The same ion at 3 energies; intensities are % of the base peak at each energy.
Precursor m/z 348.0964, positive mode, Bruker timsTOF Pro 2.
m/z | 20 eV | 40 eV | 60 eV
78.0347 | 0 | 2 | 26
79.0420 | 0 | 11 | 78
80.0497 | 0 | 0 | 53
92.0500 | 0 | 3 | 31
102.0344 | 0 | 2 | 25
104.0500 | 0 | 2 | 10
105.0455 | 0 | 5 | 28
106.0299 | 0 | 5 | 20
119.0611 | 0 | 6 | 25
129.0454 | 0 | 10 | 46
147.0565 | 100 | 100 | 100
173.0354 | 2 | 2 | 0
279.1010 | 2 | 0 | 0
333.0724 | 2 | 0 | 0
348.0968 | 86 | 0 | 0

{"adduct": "[M+H]+", "fragments": "104.0500 C7H6N+, 102.0344 C7H4N+, 80.0497 C5H6N+, 79.0420 C5H5N+", "formula": "C17H12F3N3O2", "smiles": "Cc1cc(NC(=O)c2cc(-c3cccnc3)on2)cc(C(F)(F)F)c1"}
